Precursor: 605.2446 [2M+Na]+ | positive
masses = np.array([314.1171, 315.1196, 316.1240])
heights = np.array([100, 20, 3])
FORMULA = C16H18FNO3
INSTRUMENT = Bruker timsTOF Pro 2
COLLISION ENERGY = 20 eV
CCS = 234.8
